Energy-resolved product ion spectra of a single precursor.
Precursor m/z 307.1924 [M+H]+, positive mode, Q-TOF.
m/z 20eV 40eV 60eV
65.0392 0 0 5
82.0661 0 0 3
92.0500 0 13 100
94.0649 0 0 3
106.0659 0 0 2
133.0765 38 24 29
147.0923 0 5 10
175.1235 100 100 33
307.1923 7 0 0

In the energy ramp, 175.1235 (C11H15N2+) starts as the base peak and 92.0500 (C6H6N+) ends as it.
Q: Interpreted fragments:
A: 175.1235 C11H15N2+; 147.0923 C9H11N2+; 133.0765 C8H9N2+; 92.0500 C6H6N+
Q: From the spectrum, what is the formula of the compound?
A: C19H22N4
Q: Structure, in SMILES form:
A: c1ccc2c(c1)nc(C1CCCCN1Cc1ccncc1)n2C
